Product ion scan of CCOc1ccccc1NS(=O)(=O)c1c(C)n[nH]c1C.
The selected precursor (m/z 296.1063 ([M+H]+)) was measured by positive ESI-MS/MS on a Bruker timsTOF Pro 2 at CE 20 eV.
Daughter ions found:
mz:
108.0447,109.0520,136.0759,137.0839,159.0225,296.1073
Abund:
6,5,5,100,4,8
ann:
C6H6NO+,C6H7NO+,C8H10NO+,C8H11NO+,C5H7N2O2S+,C13H18N3O3S+
